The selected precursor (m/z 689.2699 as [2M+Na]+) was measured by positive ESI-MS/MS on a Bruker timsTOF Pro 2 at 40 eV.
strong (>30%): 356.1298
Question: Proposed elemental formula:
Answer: C18H23NO3S
Question: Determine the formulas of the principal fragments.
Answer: 356.1298 C18H23NNaO3S+
